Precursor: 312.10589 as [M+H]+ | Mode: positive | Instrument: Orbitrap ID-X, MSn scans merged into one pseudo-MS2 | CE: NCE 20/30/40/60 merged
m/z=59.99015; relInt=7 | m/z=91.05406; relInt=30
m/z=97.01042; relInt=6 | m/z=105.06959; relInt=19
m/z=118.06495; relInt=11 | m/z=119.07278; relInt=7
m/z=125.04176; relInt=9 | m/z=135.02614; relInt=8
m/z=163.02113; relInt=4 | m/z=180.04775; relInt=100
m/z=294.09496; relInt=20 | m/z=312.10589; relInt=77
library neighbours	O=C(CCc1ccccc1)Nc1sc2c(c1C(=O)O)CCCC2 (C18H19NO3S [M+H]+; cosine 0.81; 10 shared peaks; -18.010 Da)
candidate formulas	C12H16F3NO5 (+1.8 ppm), C18H17NO2S (+2.0 ppm), C13H12F3N5O (-2.5 ppm); 20 CHNOPSFCl formulas within 5 ppm
formula	C18H17NO2S
precursor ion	C18H18NO2S+
fragments	294.09496 C18H16NOS+, 180.04775 C9H10NOS+, 91.05406 C7H7+
groups	benzene ring; thiophene
smiles	c12nc(CCc3ccccc3)oc(=O)c1c1c(s2)CCCC1
